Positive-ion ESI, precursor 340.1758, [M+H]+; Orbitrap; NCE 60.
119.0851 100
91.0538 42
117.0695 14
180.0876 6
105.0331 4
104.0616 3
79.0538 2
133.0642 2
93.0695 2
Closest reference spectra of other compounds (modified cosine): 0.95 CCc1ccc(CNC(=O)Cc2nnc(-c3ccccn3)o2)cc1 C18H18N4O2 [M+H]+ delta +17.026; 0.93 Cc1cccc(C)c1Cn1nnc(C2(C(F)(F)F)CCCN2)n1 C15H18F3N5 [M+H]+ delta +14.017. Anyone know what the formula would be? C18H21N5O2. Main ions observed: 119.0851 C9H11+; 117.0695 C9H9+; 91.0538 C7H7+. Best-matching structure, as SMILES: CCc1ccc(CN(C(C)=O)c2nc3nc(C)c(C)c(=O)n3[nH]2)cc1. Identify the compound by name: N-{5,6-DIMETHYL-7-OXO-4H,7H-[1,2,4]TRIAZOLO[1,5-A]PYRIMIDIN-2-YL}-N-[(4-ETHYLPHENYL)METHYL]ACETAMIDE.
